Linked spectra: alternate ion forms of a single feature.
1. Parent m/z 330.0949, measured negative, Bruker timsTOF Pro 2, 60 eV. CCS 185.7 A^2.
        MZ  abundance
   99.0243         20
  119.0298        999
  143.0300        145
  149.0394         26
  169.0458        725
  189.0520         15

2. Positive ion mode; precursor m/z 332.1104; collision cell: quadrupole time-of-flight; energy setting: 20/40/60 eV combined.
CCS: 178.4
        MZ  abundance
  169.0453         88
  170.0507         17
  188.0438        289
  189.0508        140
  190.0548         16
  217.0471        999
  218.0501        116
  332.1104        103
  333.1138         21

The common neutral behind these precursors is 331.1022 from 330.0949 as [M-H]-; 331.1031 from 332.1104 as [M+H]+.
Formula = C18H15F2NO3
Fragments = from the [M-H]- precursor, 169.0458 C12H6F-
Smiles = O=C(O)C1CCN(C(=O)c2ccc(-c3ccc(F)cc3)cc2F)C1
